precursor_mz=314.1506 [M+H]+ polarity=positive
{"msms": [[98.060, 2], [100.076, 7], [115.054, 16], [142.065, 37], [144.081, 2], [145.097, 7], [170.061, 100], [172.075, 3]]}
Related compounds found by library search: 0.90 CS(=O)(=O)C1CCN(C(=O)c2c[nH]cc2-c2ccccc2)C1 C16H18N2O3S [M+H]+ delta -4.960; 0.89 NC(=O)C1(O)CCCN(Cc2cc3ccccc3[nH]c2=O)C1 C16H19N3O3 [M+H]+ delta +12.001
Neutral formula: C17H19N3O3
Deduced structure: Cc1c(C(=O)N2CCC(O)(C(N)=O)CC2)cnc2ccccc12
Identify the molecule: 4-hydroxy-1-(4-methylquinoline-3-carbonyl)piperidine-4-carboxamide
Which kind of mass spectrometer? Bruker timsTOF Pro 2
CE: 40 eV
CCS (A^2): 174.1
